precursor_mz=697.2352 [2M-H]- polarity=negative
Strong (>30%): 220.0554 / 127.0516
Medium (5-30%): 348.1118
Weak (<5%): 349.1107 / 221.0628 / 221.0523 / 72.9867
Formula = C15H19N5O3S
Fragments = 220.0554 C10H10N3OS-; 127.0516 C5H7N2O2-
Smiles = CCNC(=O)CNC(=O)Nc1nnc(Cc2cccc(OC)c2)s1
Instrument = Bruker timsTOF Pro 2
Collision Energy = 40 eV
Ccs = 269.5
